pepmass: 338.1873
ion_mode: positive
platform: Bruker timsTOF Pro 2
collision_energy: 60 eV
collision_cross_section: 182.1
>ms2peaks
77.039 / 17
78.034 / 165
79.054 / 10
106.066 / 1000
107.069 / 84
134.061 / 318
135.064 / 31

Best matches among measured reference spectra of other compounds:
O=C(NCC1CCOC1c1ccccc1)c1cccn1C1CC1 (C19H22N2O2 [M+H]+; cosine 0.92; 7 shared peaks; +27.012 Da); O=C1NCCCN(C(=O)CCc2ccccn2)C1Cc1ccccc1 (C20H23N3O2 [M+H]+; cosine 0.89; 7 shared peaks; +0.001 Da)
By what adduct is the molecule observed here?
[M+H]+
What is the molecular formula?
C20H23N3O2
Annotated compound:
N-cyclopropyl-3-phenyl-2-[3-(pyridin-2-yl)propanamido]propanamide
Canonical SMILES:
O=C(CCc1ccccn1)NC(Cc1ccccc1)C(=O)NC1CC1
